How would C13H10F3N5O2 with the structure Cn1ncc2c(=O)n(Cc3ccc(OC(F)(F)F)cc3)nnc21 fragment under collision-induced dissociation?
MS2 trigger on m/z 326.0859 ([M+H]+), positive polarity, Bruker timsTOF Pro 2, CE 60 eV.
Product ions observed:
strong (>30%): 175.0371 [C8H6F3O+] 109.0455 68.9953 [CF3+]
medium (5-30%): 83.0297 127.0360
weak (<5%): 89.0395 78.0468
CCS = 166.5
